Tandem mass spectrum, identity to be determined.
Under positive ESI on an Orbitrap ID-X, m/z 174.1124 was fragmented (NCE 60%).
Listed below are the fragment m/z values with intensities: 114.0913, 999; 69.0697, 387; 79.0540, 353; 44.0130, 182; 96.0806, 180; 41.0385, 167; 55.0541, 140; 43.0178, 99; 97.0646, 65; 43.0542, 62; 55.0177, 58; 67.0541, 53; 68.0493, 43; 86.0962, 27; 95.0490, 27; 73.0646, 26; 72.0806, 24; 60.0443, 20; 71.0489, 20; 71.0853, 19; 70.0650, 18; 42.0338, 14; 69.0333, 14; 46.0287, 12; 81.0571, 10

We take [M+H]+, so the intact neutral weighs 174.1124 - 1.0073 = 173.1051 Da.
No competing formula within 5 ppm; C8H15NO3 fits at -0.4 ppm with RDBE 2.
Diagnostic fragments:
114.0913 C6H12NO+, loss of acetic acid (C2H4O2)
97.0646 C6H9O+, loss of C2H7NO2
96.0806 C6H10N+, loss of C2H6O3
79.0540 C6H7+, loss of C2H9NO3
69.0697 C5H9+, loss of C3H7NO3
55.0541 C4H7+, loss of C4H9NO3
44.0130 CH2NO+, loss of C7H14O2
43.0178 C2H3O+, loss of C6H13NO2
41.0385 C3H5+, loss of C5H11NO3
Bond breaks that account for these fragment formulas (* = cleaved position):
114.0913 *CCCCNC(C)=O
97.0646 *CCCCCC(*)=O
69.0697 *CCCCC*
Chemical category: Fatty acids and conjugates
What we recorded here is 6-Acetamidohexanoic acid, with formula C8H15NO3 and SMILES CC(=O)NCCCCCC(=O)O.
